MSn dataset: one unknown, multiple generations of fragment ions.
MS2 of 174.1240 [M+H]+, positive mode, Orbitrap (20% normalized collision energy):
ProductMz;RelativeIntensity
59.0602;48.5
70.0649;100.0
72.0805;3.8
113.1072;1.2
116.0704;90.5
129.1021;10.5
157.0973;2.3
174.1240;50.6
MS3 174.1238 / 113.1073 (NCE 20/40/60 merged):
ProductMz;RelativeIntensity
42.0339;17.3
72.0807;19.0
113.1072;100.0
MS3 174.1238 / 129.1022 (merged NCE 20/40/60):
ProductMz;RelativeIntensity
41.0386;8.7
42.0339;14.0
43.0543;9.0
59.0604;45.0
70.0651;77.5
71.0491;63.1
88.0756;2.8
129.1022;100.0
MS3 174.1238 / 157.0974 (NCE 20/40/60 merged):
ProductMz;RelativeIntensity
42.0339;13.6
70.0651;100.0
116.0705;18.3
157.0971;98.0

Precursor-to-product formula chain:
C7H16N3O2+, minus CH3NO2 gives C6H13N2+
C7H16N3O2+, minus CH3NO gives C6H13N2O+
C7H16N3O2+, minus H3N gives C7H13N2O2+
Q: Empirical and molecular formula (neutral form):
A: C7H15N3O2
Q: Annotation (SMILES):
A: CC(N)=NCCCC(N)C(=O)O
Q: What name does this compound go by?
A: N5-(1-Iminoethyl)ornithine
